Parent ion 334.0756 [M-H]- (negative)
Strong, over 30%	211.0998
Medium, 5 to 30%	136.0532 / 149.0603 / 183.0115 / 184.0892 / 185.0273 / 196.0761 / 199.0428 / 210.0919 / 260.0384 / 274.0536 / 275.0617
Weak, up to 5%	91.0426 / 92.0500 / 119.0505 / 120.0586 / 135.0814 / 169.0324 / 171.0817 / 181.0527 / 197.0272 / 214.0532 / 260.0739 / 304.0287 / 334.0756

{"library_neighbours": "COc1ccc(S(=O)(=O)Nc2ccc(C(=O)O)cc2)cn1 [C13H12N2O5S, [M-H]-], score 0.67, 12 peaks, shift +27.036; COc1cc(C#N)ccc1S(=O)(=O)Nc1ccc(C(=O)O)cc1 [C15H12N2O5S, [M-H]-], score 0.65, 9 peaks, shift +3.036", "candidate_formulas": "C16H17NO5S (+0.4 ppm), C18H14N3O2P (+1.5 ppm), C15H15FN3O3P (-1.9 ppm); 78 CHNOPSFCl formulas within 10 ppm", "formula": "C16H17NO5S", "smiles": "CCc1cc(S(=O)(=O)Nc2cccc(C(=O)O)c2)ccc1OC", "instrument": "Bruker timsTOF Pro 2", "collision_energy": "40 eV", "ccs": "179.0"}
